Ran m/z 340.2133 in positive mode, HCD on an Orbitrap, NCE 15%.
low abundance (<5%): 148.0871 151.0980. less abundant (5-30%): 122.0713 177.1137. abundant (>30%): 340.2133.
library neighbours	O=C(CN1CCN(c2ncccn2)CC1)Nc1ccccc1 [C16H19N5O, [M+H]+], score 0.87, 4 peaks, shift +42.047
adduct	[M+H]+
formula	C19H25N5O
precursor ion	C19H26N5O+
fragments	177.1137 C9H13N4+; 122.0713 C6H8N3+
smiles	Cc1cc(C)c(NC(=O)CN2CCN(c3cccnn3)CC2)c(C)c1
